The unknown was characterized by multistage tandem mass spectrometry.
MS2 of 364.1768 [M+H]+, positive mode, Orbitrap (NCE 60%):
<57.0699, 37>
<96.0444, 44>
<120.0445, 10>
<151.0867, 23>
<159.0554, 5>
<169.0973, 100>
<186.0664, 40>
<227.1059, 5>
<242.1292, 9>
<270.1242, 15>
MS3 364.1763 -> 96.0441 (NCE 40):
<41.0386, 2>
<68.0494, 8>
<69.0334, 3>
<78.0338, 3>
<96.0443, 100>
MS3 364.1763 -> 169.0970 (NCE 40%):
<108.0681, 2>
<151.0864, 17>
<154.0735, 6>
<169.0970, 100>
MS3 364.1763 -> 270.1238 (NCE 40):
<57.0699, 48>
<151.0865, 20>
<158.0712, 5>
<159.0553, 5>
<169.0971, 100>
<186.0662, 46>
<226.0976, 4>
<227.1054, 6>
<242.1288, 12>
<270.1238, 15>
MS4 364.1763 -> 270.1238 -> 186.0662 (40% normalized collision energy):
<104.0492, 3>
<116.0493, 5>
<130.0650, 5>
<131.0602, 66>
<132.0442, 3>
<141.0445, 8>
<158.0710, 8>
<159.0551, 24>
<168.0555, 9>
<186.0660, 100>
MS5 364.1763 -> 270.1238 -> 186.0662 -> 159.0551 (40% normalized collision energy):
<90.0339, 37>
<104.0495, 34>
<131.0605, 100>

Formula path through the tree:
C20H22N5O2+ -(C5H6N2)-> C15H16N3O2+ -(C5H8O)-> C10H8N3O+ -(CHN)-> C9H7N2O+
Q: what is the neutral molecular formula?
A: C20H21N5O2
Q: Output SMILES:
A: c1cc(NC(=O)c2cccc(NC(=O)c3cc(C(C)(C)C)[nH]n3)c2)ccn1
